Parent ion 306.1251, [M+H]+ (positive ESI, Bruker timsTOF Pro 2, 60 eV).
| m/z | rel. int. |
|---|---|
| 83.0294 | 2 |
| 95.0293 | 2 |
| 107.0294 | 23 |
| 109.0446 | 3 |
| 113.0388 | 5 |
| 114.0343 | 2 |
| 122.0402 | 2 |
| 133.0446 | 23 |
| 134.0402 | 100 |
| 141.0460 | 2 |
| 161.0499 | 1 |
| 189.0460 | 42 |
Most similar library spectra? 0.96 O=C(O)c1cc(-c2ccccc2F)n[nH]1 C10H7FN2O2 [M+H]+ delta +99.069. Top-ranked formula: C15H16FN3O3. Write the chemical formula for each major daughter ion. 189.0460 C10H6FN2O+; 109.0446 C7H6F+. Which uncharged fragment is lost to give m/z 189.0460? C5H11NO2. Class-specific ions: 109.0446 = fluorobenzyl. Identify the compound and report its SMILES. O=C(NC1CC(O)C(O)C1)c1cc(-c2ccccc2F)n[nH]1.
